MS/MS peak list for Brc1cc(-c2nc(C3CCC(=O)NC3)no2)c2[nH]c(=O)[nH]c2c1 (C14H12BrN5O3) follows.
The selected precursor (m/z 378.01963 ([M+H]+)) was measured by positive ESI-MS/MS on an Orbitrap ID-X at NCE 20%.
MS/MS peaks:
**+++ > 30 %** 140.08183 [C6H10N3O+] / 238.94528 / 256.95575 / 378.01962 [C14H13BrN5O3+]
**++ 5–30 %** 123.05525 [C6H7N2O+]
**+ ≤ 5 %** 122.07106 [C6H8N3+] / 184.07184 / 255.97099
